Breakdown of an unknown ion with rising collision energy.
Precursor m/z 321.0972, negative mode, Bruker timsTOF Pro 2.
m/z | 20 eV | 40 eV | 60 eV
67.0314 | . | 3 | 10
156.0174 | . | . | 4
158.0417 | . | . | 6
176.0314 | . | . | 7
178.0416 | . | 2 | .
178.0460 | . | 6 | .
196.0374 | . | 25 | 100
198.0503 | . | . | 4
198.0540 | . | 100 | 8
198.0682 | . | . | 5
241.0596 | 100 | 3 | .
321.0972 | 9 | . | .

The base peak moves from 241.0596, C11H8F3N2O-, at the lowest energy to 196.0374, C10H5F3N-, at the highest.
{"adduct": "[M-H]-", "fragments": "241.0596 C11H8F3N2O-, 198.0540 C10H7F3N-, 196.0374 C10H5F3N-", "formula": "C15H13F3N4O", "smiles": "Cn1c(C(=O)NCc2ncc[nH]2)cc2cc(C(F)(F)F)ccc21"}
